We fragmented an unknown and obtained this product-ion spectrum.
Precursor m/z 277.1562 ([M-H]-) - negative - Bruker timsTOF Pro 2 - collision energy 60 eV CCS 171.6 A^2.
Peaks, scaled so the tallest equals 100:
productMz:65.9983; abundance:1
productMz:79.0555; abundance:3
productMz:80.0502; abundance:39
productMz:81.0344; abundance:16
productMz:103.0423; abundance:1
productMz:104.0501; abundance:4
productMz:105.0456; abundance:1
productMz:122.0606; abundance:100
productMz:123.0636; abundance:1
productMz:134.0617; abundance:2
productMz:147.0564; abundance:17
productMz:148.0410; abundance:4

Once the [M-H]- adduct is accounted for, M = 277.1562 + 1.0073 = 278.1635 Da.
Formula: C15H22N2O3, +1.6 ppm, RDBE 6 (one of 12 candidates at 10 ppm).
Fragment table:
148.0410 C8H6NO2-, loss of C7H15NO
147.0564 C8H7N2O-, loss of C7H14O2
122.0606 C7H8NO-, loss of C8H13NO2
104.0501 C7H6N-, loss of C8H15NO3
81.0344 C5H5O-, loss of C10H16N2O2
80.0502 C5H6N-, loss of C10H15NO3
With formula C15H22N2O3, the structure that explains the spectrum is Cc1cc(C)c(C(=O)NCC(O)C2CCCC2)c(=O)[nH]1.
